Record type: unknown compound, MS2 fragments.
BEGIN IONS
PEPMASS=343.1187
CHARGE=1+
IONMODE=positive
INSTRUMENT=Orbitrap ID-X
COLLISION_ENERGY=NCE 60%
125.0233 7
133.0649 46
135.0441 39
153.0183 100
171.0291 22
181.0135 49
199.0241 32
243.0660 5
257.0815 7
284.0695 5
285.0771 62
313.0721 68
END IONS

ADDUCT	[M+H]+
PRECURSOR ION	C19H19O6+
FRAGMENTS	313.0721 C17H13O6+; 285.0771 C16H13O5+; 284.0695 C16H12O5+; 153.0183 C7H5O4+
FORMULA	C19H18O6
RDBE	11
CLASS	O-methylated flavonoids
NP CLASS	Shikimates and Phenylpropanoids > Flavonoids > Flavones
GROUPS	methoxy, benzene ring
SMILES	c1(OC)c(OC)cc(OC)c2c(=O)cc(-c3ccc(OC)cc3)oc12
NAME	6-Demethoxytangeretin
